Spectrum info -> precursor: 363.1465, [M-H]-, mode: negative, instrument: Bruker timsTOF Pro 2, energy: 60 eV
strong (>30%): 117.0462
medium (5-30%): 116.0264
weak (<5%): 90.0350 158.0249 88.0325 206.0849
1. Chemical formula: C20H20N4O3
2. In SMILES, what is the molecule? O=C(Nc1ccc(CC(=O)N2CCOCC2)cc1)c1n[nH]c2ccccc12
